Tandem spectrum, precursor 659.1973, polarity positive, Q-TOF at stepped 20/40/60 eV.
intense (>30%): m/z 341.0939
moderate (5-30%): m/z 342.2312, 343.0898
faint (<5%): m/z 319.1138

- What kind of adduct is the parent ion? [2M+Na]+
- Mass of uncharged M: 318.1038
- Which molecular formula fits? C16H18N2O3S
- Number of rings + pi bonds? 9
